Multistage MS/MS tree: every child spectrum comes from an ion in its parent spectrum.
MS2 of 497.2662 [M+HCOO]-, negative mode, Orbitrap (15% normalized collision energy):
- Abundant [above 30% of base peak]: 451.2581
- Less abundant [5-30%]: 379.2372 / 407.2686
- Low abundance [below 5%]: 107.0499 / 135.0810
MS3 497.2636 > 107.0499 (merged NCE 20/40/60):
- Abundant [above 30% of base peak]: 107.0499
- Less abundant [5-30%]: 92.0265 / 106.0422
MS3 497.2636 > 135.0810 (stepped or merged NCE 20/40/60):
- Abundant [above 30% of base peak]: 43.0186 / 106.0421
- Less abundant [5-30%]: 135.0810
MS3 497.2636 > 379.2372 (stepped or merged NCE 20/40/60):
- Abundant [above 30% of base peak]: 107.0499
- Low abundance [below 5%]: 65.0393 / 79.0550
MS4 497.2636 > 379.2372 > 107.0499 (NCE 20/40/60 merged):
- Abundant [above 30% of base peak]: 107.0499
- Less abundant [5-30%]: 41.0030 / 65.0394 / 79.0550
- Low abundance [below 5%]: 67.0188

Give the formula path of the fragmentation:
C28H37N2O6- -(C21H30N2O5)-> C7H7O-
C28H37N2O6- -(C19H26N2O5)-> C9H11O-
C28H37N2O6- -(C4H6O4)-> C24H31N2O2- -(C17H24N2O)-> C7H7O-
What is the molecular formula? C27H36N2O4. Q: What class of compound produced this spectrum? Piperidines / Phenylpiperidines. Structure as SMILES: C1CCN(c2ccccc2C(CC(C)C)NC(=O)Cc2ccc(C(=O)O)c(OCC)c2)CC1. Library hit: Repaglinide.
